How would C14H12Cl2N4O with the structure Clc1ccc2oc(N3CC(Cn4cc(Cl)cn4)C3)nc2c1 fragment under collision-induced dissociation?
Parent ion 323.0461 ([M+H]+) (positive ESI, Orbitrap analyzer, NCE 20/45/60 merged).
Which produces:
Minor (below 5%) | 92.0494 [C6H6N+],119.0603 [C7H7N2+],126.9944,128.0260 [C6H7ClN+],133.0162,154.0053 [C7H5ClNO+]
Moderate (5-30%) | 115.0057 [C4H4ClN2+],155.0369 [C7H8ClN2+]
Major (above 30% of base peak) | 181.0163 [C8H6ClN2O+],221.0477 [C11H10ClN2O+],323.0461 [C14H13Cl2N4O+]
